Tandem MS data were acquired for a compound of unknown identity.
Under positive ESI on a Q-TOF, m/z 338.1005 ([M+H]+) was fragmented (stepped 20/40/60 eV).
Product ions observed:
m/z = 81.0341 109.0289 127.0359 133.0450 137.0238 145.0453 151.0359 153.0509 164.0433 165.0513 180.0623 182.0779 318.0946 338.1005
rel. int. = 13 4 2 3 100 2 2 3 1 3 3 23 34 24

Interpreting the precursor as [M+H]+ gives M = 338.1005 - 1.0073, i.e. 337.0932 Da.
82 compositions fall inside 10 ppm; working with C17H14F3NO3 (+1.9 ppm; RDBE 10).
Observed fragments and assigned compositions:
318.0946 C17H14F2NO3+, loss of hydrogen fluoride (FH)
182.0779 C10H10F2N+, loss of C7H5FO3
165.0513 C10H7F2+, loss of C7H8FNO3
153.0509 C9H7F2+, loss of C8H8FNO3
137.0238 C7H5O3+, loss of C10H10F3N
109.0289 C6H5O2+, loss of C11H10F3NO
Structure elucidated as O=C(c1ccc(O)cc1O)N1CCC(F)(c2cc(F)cc(F)c2)C1; its formula is C17H14F3NO3.
